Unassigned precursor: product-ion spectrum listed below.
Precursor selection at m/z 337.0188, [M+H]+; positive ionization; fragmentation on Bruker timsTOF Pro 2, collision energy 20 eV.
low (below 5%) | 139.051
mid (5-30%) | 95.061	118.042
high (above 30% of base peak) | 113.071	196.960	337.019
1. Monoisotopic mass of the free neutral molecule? 336.0110
2. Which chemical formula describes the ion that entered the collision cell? C14H14BrN2O3+
3. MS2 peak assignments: 196.960 C8H6BrO+, 118.042 C8H6O+, 113.071 C5H9N2O+, 95.061 C5H7N2+
4. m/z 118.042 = C8H6O+
5. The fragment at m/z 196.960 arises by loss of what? C6H8N2O2
6. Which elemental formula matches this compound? C14H13BrN2O3
7. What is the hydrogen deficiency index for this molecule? 9
8. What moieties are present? amide, alcohol, nitrile, benzene ring, aryl bromide
9. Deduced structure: N#CCC1(O)CN(C(=O)C2Cc3cc(Br)ccc3O2)C1
10. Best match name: 2-[1-(5-bromo-2,3-dihydro-1-benzofuran-2-carbonyl)-3-hydroxyazetidin-3-yl]acetonitrile
